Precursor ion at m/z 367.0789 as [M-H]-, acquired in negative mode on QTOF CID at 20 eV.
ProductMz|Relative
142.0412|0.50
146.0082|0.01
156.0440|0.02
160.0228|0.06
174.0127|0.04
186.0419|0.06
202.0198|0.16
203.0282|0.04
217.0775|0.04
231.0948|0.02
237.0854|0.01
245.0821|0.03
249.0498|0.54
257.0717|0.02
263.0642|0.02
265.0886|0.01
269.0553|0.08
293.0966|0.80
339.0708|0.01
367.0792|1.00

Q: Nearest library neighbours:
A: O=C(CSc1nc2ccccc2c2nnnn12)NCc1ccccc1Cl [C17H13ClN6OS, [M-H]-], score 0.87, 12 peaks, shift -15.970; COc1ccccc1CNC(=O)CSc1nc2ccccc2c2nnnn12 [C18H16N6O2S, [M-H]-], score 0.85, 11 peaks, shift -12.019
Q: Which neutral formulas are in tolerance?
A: C17H13FN6OS (+1.7 ppm), C13H18F2N2O6S (+2.2 ppm), C11H15F3N6O3S (-4.5 ppm); 148 CHNOPSFCl formulas within 10 ppm
Q: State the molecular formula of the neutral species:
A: C17H13FN6OS
Q: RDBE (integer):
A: 14
Q: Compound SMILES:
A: c1ccc(F)c(CNC(=O)CSc2nc3ccccc3c3nnnn23)c1
